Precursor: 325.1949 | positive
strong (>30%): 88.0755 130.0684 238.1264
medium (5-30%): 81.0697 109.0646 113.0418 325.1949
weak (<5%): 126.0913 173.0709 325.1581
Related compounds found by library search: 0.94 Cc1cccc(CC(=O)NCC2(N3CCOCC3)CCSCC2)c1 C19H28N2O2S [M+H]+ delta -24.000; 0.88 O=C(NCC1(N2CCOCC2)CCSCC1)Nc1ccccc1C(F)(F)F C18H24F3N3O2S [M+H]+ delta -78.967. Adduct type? [M+H]+. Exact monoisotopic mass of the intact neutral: 324.1871. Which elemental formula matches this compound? C17H28N2O2S. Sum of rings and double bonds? 5. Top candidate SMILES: O=C(NCC1(N2CCOCC2)CCSCC1)C1CC=CCC1. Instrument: Orbitrap ID-X. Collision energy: NCE 30.
